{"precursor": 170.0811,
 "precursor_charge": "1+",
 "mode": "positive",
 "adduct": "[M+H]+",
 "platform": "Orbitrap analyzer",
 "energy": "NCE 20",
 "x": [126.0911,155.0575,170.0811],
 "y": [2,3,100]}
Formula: C8H11NO3
Fragments: 155.0575 C7H9NO3+
Neutral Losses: CH3 (a methyl radical) to 155.0575
Smiles: C(=O)(O)c1oc(C(C)C)nc1C
